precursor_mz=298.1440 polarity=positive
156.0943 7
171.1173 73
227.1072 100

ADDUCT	[M+H-H2O]+
FORMULA	C18H21NO4
FRAGMENTS	227.1072 C15H15O2+, 171.1173 C13H15+, 156.0943 C12H12+
SMILES	CC(C)(C)c1ccc(-c2ccc(C(=O)NCCC(=O)O)o2)cc1
INSTRUMENT	Bruker timsTOF Pro 2
COLLISION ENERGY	40 eV
CCS	179.8
